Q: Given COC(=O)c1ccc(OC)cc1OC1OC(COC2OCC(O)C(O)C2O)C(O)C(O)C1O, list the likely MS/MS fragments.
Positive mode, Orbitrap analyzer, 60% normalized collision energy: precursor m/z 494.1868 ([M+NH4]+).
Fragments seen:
251.1068 2
183.0653 20
169.0494 3
151.0388 100
115.0389 2
97.0282 14
85.0281 15
73.0282 19
69.0332 14
61.0282 3
57.0333 16
45.0334 2
